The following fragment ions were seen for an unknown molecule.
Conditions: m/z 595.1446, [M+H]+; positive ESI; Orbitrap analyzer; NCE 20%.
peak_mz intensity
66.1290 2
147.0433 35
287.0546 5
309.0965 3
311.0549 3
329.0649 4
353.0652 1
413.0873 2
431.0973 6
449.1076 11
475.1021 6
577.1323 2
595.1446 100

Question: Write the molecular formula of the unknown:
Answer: C30H26O13
Question: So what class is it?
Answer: Flavonoids
Question: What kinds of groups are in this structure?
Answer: ester, phenol, alcohol, benzene ring
Question: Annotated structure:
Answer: c1cc(-c2cc(=O)c3c(O)cc(O)c(C4OC(CO)C(O)C(O)C4OC(=O)C=Cc4ccc(O)cc4)c3o2)cc(O)c1O
Question: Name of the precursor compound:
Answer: Orientin-2''-O-p-trans-coumarate
